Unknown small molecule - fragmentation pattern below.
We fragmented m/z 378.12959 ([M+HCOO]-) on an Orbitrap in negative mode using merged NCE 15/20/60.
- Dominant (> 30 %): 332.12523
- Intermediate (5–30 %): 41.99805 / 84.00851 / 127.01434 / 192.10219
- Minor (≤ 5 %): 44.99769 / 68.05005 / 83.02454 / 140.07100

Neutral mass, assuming [M+HCOO]-: 378.12959 - 44.9982 = 333.1314 Da.
Candidates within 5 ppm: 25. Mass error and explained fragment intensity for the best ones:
C16H19N3O5 -3.3 ppm, 100%
C12H15F4N7 -3.4 ppm, 96%
C15H25FNO2PS -4.1 ppm, 98%
C15H25FNO2PS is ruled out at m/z 83.02454, a fragment that C16H19N3O5 explains as C3H3N2O-.
Fragment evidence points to C16H19N3O5; deviation -3.3 ppm, 9 rings plus double bonds.
What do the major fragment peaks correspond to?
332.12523 C16H18N3O5-, loss of formic acid from the adduct (CH2O2)
192.10219 C11H14NO2-, loss of C6H6N2O5
127.01434 C4H3N2O3-, loss of C13H17NO4
84.00851 C3H2NO2-, loss of C14H18N2O5
41.99805 CNO-, loss of C16H20N2O6; cyanate
Structural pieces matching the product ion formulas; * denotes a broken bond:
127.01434 *N(*)C(=O)c1coc(=O)[nH]1
84.00851 *c1coc(=O)[nH]1
Record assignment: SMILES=O=C(NC1C2CN(C(=O)c3coc(=O)[nH]3)CC21)C1CC2CCC1O2; formula=C16H19N3O5
